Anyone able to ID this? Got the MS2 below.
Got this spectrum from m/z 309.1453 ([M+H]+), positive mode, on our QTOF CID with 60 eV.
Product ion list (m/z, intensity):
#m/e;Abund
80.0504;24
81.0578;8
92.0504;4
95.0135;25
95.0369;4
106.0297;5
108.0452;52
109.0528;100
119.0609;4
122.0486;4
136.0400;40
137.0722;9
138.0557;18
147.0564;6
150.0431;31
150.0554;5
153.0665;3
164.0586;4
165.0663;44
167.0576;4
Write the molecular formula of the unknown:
C15H20N2O5
Structure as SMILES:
Cn1cc(C(=O)NCC(C(=O)O)C2CCOCC2)ccc1=O
Structure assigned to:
3-[(1-methyl-6-oxo-1,6-dihydropyridin-3-yl)formamido]-2-(oxan-4-yl)propanoic acid
